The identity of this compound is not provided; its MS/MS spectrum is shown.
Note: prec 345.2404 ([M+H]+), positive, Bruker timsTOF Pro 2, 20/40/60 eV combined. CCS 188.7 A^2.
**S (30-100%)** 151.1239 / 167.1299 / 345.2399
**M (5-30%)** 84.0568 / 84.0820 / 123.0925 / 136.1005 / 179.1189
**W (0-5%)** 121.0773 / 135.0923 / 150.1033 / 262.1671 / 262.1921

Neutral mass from [M+H]+: 345.2404 - 1.0073 = 344.2331 Da.
18 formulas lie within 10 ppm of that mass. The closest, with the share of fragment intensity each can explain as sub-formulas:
C15H29FN6O2 -1.4 ppm, 99%
C18H28N6O +1.9 ppm, 100%
C16H33N4O2P -2.9 ppm, 99%
Top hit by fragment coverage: C18H28N6O [+1.9 ppm, RDBE 8]
What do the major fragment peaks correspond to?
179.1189 C10H15N2O+, loss of C8H14N4
167.1299 C8H15N4+, loss of C10H14N2O
151.1239 C9H15N2+, loss of C9H14N4O
136.1005 C8H12N2+, loss of C10H17N4O
135.0923 C8H11N2+, loss of C10H18N4O
123.0925 C7H11N2+, loss of C11H18N4O
121.0773 C7H9N2+, loss of C11H20N4O
84.0820 C5H10N+, loss of C13H19N5O; tetrahydropyridinium (piperidine type)
84.0568 C3H6N3+, loss of C15H23N3O
Final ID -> N1(C(=O)Cc2c(CC)nn(C)c2CC)CCCCC1c1n[nH]c(C)n1 | C18H28N6O
